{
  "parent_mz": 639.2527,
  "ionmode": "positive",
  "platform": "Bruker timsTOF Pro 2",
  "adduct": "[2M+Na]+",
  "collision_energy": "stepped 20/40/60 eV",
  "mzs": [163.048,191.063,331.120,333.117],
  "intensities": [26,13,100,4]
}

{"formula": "C14H20N4O2S", "fragments": "163.048 C6H8N2NaO2+", "smiles": "C1CC1C(NC(=O)NC1CCN(C)C1=O)c1nc(C)cs1"}
